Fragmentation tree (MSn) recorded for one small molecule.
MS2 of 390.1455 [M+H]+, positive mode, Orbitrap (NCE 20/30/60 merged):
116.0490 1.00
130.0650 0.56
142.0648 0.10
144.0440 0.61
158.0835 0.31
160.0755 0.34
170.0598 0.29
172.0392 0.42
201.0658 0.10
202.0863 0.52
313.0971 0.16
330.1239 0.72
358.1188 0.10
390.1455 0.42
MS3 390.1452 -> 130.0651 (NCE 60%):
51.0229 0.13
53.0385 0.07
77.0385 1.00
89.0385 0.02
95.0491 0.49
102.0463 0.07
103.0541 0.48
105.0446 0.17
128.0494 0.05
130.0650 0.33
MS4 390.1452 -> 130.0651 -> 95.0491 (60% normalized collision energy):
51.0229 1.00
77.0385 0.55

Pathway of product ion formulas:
C22H20N3O4+ -(C13H12N2O4)-> C9H8N+
{"formula": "C22H19N3O4", "smiles": "COC(=O)C(Cc1c[nH]c2ccccc12)NC(=O)c1cc(=O)[nH]c2ccccc12"}
